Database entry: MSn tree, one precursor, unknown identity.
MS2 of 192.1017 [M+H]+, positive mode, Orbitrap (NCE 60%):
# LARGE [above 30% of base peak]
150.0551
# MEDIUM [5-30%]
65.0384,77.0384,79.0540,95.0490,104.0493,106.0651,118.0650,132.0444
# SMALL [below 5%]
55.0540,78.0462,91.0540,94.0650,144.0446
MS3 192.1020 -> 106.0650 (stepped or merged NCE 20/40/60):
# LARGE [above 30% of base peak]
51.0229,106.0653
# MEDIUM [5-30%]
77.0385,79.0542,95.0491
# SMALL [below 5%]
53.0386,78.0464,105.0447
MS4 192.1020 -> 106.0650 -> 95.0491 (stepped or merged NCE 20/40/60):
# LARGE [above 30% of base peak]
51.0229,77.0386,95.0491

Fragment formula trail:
C11H14NO2+ -(C4H6O2)-> C7H8N+
Formula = C11H13NO2
Smiles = O=C(O)c1cccc(N2CCCC2)c1
